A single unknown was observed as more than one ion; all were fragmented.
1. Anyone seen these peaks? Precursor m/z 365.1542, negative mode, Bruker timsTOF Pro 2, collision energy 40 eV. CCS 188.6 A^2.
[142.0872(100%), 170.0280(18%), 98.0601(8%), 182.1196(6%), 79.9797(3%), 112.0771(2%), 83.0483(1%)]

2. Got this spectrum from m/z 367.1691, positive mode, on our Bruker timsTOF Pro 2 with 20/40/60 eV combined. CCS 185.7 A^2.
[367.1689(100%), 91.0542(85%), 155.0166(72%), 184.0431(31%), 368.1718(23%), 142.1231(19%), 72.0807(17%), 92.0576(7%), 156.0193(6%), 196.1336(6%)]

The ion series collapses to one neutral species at 366.1615 from 365.1542 as [M-H]-, 366.1618 from 367.1691 as [M+H]+.
{"formula": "C18H26N2O4S", "fragments": "from the [M-H]- precursor, 182.1196 C10H16NO2-; 170.0280 C7H8NO2S-; 142.0872 C7H12NO2-; 98.0601 C5H8NO-", "smiles": "Cc1ccc(S(=O)(=O)NCCC(=O)N(CC2CCOC2)C2CC2)cc1"}
